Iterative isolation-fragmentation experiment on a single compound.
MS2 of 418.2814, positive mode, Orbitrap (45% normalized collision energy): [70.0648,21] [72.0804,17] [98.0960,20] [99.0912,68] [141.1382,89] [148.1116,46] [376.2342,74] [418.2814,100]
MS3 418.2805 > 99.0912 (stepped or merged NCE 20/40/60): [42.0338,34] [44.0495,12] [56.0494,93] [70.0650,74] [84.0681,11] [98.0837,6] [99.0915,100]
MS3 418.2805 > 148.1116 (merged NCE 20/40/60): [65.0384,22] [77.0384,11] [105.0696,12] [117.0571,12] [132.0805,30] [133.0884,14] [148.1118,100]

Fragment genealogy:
C22H36N5O3+ -(C17H25N3O3)-> C5H11N2+
C22H36N5O3+ -(C12H22N4O3)-> C10H14N+
1. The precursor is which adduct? [M+H]+
2. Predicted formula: C22H35N5O3
3. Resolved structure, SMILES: CC(C)N1CCN(CC#CCOC2CCN(c3cc(=O)n(C)c(=O)n3C)CC2)CC1
